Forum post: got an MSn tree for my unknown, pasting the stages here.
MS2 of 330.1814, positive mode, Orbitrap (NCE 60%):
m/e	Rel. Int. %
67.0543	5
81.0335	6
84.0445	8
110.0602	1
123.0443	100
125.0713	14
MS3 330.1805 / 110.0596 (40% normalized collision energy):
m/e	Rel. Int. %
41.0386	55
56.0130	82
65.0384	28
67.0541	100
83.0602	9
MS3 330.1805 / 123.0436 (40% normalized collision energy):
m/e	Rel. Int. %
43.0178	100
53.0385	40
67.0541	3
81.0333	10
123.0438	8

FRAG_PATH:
C18H24N3O3+, minus C12H16N2O2 gives C6H8NO+
C18H24N3O3+, minus C11H17N3O gives C7H7O2+
Q: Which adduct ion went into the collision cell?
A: [M+H]+
Q: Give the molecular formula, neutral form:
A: C18H23N3O3
Q: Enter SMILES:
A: Cc1cc(OC2CCN(C(=O)c3cc(C)oc3C)CC2)nc(C)n1
